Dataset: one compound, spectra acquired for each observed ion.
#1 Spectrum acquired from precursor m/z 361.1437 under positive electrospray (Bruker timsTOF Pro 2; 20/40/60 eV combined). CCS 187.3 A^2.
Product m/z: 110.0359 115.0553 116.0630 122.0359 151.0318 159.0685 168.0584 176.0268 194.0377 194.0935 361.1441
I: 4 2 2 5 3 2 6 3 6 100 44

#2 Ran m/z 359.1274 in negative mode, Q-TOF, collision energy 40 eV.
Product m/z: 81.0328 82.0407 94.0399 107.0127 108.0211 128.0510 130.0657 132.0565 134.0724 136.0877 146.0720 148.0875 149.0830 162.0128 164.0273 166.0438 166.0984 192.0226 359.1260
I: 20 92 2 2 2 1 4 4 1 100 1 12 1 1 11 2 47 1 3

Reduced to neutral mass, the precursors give 360.1364 from 361.1437 as [M+H]+; 360.1347 from 359.1274 as [M-H]-.
Q: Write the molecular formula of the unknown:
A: C18H21ClN4O2
Q: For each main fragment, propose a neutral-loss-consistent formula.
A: from the [M-H]- precursor, 166.0984 C8H12N3O-, 164.0273 C9H7ClN-, 148.0875 C8H10N3-, 136.0877 C7H10N3-, 82.0407 C3H4N3-
Q: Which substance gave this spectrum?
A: 5-chloro-N-{1-[(oxolan-3-yl)methyl]-1H-pyrazol-5-yl}-1,2,3,4-tetrahydroisoquinoline-2-carboxamide
Q: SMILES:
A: c1cnn(CC2CCOC2)c1NC(=O)N1CCc2c(Cl)cccc2C1
